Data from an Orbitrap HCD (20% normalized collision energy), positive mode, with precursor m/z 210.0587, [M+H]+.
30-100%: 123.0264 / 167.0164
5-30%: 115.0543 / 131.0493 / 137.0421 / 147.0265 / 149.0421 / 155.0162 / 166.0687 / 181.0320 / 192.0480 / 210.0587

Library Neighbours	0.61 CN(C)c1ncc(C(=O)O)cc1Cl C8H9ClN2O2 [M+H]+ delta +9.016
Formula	C10H11NO2S
Smiles	O=C(O)c1cc2c(s1)CN(C1CC1)C2
Name	5-cyclopropyl-5,6-dihydro-4H-thieno[2,3-c]pyrrole-2-carboxylic acid
